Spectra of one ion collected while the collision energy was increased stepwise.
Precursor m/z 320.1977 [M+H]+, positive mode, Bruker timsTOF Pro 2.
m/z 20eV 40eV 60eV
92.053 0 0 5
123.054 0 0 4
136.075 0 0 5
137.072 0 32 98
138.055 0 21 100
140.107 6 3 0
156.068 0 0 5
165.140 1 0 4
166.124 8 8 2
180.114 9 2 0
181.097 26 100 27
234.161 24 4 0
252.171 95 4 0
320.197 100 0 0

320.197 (C17H26N3O3+) rules the low-energy spectrum, and 138.055 (C7H8NO2+) rules the high-energy one.
Fragments: 252.171 C13H22N3O2+, 234.161 C13H20N3O+, 181.097 C9H13N2O2+, 138.055 C7H8NO2+, 137.072 C7H9N2O+
Formula: C17H25N3O3
Smiles: CC(C)c1cc(C(=O)N2CCN(C(=O)C3CC3)CC2(C)C)no1
